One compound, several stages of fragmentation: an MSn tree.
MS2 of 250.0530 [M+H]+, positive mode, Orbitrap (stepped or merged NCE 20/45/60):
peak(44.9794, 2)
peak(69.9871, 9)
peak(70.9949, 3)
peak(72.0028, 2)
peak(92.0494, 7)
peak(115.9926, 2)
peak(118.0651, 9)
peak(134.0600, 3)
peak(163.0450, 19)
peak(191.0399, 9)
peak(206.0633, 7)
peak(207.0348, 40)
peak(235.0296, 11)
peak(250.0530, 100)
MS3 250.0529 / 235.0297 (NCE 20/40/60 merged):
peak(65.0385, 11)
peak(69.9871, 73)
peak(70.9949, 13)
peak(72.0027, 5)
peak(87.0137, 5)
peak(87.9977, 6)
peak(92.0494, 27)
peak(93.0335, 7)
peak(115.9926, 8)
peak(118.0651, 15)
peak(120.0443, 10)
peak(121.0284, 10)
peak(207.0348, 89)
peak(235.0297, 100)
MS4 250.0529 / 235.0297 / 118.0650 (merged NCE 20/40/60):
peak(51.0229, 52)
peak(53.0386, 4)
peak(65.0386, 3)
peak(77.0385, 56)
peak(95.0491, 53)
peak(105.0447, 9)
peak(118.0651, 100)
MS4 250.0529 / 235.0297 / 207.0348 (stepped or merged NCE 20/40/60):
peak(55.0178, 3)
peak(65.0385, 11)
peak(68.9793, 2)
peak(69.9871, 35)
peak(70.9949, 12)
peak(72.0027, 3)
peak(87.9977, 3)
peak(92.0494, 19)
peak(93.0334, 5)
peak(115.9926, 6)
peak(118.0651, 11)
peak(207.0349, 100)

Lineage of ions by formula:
C12H12NO3S+, minus CH3 gives C11H9NO3S+, minus CO gives C10H9NO2S+
Molecular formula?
C12H11NO3S
Write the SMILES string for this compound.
COc1cccc(-c2nc(C)c(C(=O)O)s2)c1
